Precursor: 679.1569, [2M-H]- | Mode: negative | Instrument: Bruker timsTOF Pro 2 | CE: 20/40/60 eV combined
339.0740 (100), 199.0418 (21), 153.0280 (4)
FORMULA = C11H15F3N4O3S
